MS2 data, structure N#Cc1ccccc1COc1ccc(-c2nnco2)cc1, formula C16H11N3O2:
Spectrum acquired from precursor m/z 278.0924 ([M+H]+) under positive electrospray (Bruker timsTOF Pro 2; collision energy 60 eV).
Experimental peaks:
intense, 30-100%: [89.039, 92.026, 116.050]
moderate, 5-30%: [90.034, 134.048, 152.062]
faint, 0-5%: [63.023, 120.021]
CCS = 167.2
